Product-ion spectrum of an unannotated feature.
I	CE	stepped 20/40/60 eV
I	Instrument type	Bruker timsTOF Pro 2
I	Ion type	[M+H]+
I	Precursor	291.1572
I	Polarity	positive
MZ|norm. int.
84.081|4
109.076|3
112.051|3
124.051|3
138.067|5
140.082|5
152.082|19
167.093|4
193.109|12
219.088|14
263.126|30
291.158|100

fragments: 263.126 C11H15N6O2+; 167.093 C7H11N4O+; 152.082 C7H10N3O+; 140.082 C6H10N3O+; 138.067 C6H8N3O+
formula: C13H18N6O2
rdbe: 8
smiles: CCOc1cc(N2CCCC(c3nc(=O)[nH][nH]3)C2)ncn1
name: 5-[1-(6-ethoxypyrimidin-4-yl)piperidin-3-yl]-2,3-dihydro-1H-1,2,4-triazol-3-one
